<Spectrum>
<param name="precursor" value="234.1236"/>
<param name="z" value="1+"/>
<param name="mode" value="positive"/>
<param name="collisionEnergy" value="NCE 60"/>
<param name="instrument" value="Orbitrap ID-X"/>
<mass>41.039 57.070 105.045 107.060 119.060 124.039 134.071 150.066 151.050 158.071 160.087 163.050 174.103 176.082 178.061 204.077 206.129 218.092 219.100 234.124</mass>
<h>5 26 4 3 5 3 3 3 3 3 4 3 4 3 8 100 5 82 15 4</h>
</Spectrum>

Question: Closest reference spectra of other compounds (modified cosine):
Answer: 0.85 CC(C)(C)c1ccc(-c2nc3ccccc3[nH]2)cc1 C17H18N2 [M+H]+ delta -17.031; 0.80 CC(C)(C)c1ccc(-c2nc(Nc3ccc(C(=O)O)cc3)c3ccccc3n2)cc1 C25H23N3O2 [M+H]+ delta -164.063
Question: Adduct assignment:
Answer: [M+H]+
Question: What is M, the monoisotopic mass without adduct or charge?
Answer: 233.1164
Question: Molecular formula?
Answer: C12H15N3O2
Question: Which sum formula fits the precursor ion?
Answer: C12H16N3O2+
Question: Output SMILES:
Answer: Cn1nc(C(C)(C)C)c2cc(C(=O)O)cnc21
